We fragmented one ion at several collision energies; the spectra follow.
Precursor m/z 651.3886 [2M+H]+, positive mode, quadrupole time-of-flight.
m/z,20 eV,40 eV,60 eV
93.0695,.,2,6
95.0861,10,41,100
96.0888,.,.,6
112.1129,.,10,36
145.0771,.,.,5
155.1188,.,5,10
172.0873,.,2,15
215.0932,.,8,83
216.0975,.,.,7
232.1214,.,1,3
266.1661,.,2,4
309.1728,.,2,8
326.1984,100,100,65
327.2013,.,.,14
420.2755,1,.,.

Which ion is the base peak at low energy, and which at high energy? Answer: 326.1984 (C18H24N5O+) and 95.0861 (C7H11+), respectively.
Formula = C18H23N5O
Smiles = CC(NC(=O)NC(C1CC1)C1CC1)c1cccc(-n2cncn2)c1
Name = 3-(dicyclopropylmethyl)-1-{1-[3-(1H-1,2,4-triazol-1-yl)phenyl]ethyl}urea
